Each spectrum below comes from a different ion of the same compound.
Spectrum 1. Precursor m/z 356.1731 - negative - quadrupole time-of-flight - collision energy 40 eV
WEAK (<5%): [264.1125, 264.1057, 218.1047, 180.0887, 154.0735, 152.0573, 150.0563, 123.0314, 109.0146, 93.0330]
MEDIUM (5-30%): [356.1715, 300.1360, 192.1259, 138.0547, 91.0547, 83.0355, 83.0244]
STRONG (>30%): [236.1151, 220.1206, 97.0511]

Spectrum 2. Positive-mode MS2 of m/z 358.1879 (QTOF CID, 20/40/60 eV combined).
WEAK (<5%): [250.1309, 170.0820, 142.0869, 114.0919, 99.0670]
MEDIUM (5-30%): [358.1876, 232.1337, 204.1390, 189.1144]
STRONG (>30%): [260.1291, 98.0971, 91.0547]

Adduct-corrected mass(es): 357.1804 from 356.1731 as [M-H]-; 357.1806 from 358.1879 as [M+H]+.
From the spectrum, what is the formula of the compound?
C18H23N5O3
Assign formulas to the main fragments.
from the [M-H]- precursor, 236.1151 C10H14N5O2-; 220.1206 C10H14N5O-; 192.1259 C9H14N5-; 138.0547 C7H8NO2-; 97.0511 C3H5N4-
Assigned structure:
Cn1cnnc1NC(=O)CN1CCCCC(OCc2ccccc2)C1=O
